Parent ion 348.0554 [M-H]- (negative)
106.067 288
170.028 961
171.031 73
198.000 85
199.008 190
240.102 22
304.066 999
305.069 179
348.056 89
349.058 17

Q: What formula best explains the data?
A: C16H15NO6S
Q: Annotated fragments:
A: 304.066 C15H14NO4S-, 199.008 C8H7O4S-, 170.028 C7H8NO2S-, 106.067 C7H8N-
Q: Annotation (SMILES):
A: O=S(=O)(Nc1ccc(C)cc1)c1cc2c(c(C(=O)O)c1)OCCO2
Q: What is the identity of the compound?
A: 7-[(4-methylphenyl)sulfamoyl]-2,3-dihydro-1,4-benzodioxine-5-carboxylic acid
Q: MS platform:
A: Bruker timsTOF Pro 2
Q: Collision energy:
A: 20 eV
Q: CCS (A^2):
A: 181.3
